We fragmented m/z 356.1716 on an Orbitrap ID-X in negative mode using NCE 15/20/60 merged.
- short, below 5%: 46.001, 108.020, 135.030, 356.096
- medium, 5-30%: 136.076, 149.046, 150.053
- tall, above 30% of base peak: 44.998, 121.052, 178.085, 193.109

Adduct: [M-H]-
Formula: C18H23N5O3
Fragments: 193.109 C9H13N4O-, 178.085 C8H10N4O-, 150.053 C6H6N4O-, 149.046 C6H5N4O-, 136.076 C8H10NO-, 135.030 C5H3N4O-
Smiles: COc1ccc(NC(=O)Nc2cnc(OC)nc2N2CCCC2)c(C)c1
